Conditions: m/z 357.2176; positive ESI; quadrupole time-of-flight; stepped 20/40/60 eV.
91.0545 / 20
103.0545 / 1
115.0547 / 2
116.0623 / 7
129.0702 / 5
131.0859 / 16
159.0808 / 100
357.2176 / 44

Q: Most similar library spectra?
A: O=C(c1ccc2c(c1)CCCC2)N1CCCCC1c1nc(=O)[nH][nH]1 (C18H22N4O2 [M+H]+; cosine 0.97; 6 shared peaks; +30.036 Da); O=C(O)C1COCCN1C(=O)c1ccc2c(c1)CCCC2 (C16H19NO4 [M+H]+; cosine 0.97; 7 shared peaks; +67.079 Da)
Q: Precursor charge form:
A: [M+H]+
Q: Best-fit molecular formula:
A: C21H28N2O3
Q: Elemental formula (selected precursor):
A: C21H29N2O3+
Q: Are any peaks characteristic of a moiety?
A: 91.0545 = benzyl/tropylium
Q: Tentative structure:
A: NC(=O)C1CCOC1C1CCN(C(=O)c2ccc3c(c2)CCCC3)CC1
